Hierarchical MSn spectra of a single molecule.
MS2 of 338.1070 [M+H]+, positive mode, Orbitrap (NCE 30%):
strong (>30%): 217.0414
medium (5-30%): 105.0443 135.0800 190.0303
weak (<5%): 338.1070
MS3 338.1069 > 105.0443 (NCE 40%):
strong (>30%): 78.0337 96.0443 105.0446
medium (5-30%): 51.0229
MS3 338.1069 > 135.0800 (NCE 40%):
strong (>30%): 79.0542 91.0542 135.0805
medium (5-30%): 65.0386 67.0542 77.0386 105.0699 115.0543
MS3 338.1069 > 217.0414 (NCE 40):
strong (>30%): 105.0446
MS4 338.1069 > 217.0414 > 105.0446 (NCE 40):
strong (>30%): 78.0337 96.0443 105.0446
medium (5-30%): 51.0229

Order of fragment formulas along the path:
C17H16N5OS+ -(C8H5N5S)-> C9H11O+
C17H16N5OS+ -(C8H9O)-> C9H7N5S+
- Molecular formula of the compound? C17H15N5OS
- Structure, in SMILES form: Cc1cccc(C)c1OCc1nn2c(-c3ccccn3)nnc2s1
